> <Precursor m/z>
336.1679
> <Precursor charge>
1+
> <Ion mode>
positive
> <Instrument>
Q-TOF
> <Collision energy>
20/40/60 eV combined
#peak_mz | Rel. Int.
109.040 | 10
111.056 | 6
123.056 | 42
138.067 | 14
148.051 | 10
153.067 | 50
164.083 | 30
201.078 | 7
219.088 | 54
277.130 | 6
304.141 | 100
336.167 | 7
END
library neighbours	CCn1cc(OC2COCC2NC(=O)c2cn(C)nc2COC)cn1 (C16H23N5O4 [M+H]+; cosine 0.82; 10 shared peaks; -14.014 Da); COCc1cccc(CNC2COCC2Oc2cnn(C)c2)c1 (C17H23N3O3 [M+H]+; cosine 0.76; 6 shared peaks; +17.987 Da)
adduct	[M+H]+
neutral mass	335.1594
candidate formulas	C8H18F5N9 (+0.3 ppm), C15H21N5O4 (+3.8 ppm), C11H25F3N3O3P (+6.1 ppm); 34 CHNOPSFCl formulas within 10 ppm
formula	C15H21N5O4
smiles	COCc1nn(C)cc1C(=O)NC1COCC1Oc1cnn(C)c1
